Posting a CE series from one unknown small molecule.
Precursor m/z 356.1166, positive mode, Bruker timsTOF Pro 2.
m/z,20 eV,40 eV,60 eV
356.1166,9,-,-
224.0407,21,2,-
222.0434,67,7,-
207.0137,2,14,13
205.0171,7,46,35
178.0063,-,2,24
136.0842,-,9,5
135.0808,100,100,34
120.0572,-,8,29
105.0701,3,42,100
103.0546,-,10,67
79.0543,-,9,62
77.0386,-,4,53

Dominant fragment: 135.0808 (C9H11O+) at low energy, 105.0701 (C8H9+) at high energy.
{"adduct": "[M+H]+", "fragments": "222.0434 C10H9ClN3O+; 205.0171 C10H6ClN2O+; 135.0808 C9H11O+; 105.0701 C8H9+; 103.0546 C8H7+; 79.0543 C6H7+; 77.0386 C6H5+", "formula": "C19H18ClN3O2", "smiles": "COc1cccc(C(C)NC(=O)c2c[nH]nc2-c2ccc(Cl)cc2)c1"}
